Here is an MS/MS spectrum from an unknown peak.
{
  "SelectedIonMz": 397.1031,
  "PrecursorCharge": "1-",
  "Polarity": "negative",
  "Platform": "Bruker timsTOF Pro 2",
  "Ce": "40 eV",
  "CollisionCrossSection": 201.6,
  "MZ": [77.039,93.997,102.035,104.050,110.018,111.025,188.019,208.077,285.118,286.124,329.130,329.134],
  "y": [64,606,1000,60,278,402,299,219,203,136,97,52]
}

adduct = [M-H]-
neutral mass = 398.1100
precursor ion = C21H18FN2O3S-
fragments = 286.124 C20H16NO-; 208.077 C14H10NO-; 188.019 C7H7FNO2S-; 104.050 C7H6N-; 102.035 C7H4N-; 93.997 CH4NO2S-; 77.039 C6H5-
formula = C21H19FN2O3S
rdbe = 13
groups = amide; sulfonamide; benzene ring; aryl fluoride
smiles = C(=O)(NC(c1ccccc1)c1ccccc1)c1ccc(F)c(S(=O)(=O)NC)c1
